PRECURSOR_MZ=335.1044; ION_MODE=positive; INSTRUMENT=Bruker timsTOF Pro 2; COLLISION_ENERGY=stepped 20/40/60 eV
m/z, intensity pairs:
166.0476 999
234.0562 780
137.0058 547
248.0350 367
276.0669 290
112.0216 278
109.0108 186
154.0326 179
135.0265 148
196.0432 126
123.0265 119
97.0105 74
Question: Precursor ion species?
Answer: [M+H]+
Question: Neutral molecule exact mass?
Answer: 334.0963
Question: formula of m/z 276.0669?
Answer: C12H13F3NOS+
Question: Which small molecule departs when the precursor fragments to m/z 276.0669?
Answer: C2H5NO
Question: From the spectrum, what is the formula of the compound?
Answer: C14H17F3N2O2S
Question: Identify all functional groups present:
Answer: amide, thiophene, trifluoromethyl
Question: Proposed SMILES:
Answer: CC(=O)NC(CC(=O)N(CC(F)(F)F)C1CC1)c1cccs1
